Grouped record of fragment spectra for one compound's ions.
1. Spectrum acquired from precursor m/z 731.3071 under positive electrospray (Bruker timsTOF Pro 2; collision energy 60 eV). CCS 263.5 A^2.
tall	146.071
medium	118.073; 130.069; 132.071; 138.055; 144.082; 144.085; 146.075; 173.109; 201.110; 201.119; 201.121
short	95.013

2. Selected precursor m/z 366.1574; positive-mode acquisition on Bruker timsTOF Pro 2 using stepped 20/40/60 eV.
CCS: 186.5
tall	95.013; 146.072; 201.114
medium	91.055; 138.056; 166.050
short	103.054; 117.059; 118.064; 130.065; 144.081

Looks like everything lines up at 365.1499 from 731.3071 as [2M+H]+; 365.1501 from 366.1574 as [M+H]+ neutral.
Question: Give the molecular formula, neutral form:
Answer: C19H19N5O3
Question: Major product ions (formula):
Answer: from the [M+H]+ precursor, 201.114 C11H13N4+, 166.050 C8H8NO3+, 146.072 C8H8N3+, 138.056 C7H8NO2+, 95.013 C5H3O2+
Question: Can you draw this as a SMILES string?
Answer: CC(NC(=O)c1ccoc1)C(=O)N1CC(n2cc(-c3ccccc3)nn2)C1
